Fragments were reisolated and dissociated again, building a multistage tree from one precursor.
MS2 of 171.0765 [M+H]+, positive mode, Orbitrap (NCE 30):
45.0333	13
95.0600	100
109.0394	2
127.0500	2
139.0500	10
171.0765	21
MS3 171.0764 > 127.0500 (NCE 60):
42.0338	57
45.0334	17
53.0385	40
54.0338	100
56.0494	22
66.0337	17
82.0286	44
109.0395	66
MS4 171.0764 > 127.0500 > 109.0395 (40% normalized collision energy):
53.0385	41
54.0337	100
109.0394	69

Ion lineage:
C7H11N2O3+ -(C2H4O)-> C5H7N2O2+ -(H2O)-> C5H5N2O+
Molecular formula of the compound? C7H10N2O3
Suggested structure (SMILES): COCc1nn(C)cc1C(=O)O
What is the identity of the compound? 3-(methoxymethyl)-1-methyl-1H-pyrazole-4-carboxylic acid
